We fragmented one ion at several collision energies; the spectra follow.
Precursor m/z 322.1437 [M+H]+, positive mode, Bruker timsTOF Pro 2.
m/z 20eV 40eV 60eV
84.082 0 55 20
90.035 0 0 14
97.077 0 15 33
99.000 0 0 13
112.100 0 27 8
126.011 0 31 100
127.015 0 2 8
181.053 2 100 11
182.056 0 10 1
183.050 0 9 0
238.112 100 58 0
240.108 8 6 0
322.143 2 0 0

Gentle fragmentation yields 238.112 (C12H17ClN3+) as the main ion, while stronger fragmentation makes 126.011 (C6H5ClN+) the main ion.
Q: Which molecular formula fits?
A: C15H20ClN5O
Q: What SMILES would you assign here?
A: Cc1noc(C(C)N2CCN(Cc3ccncc3Cl)CC2)n1
